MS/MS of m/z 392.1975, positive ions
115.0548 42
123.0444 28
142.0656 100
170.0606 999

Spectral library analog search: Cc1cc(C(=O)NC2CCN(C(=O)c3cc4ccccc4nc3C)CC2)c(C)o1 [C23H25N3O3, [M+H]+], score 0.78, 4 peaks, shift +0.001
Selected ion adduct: [M+H]+
Which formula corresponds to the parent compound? C23H25N3O3
Peak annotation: 170.0606 C11H8NO+, 142.0656 C10H8N+
What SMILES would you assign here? Cc1ccc2cccc(C(=O)N3CCC(NC(=O)c4cc(C)oc4C)CC3)c2n1
Instrument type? Bruker timsTOF Pro 2
Collision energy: 40 eV
CCS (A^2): 194.1
